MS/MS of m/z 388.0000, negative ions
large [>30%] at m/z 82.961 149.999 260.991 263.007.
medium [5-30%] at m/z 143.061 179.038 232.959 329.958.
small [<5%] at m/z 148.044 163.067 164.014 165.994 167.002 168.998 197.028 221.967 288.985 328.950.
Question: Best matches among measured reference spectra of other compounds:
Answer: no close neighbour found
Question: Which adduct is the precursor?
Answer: [M-H]-
Question: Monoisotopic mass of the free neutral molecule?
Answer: 389.0071
Question: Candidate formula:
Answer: C14H13ClFN3O3S2
Question: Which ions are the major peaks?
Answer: 263.007 C9H9ClFN2O2S-; 260.991 C9H7ClFN2O2S-; 232.959 C7H3ClFN2O2S-
Question: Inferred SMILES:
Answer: c1c(NC(=O)Cc2cscn2)c(F)cc(Cl)c1S(=O)(=O)NC1CC1
Question: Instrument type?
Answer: Bruker timsTOF Pro 2
Question: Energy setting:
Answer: 40 eV
Question: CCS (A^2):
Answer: 187.2
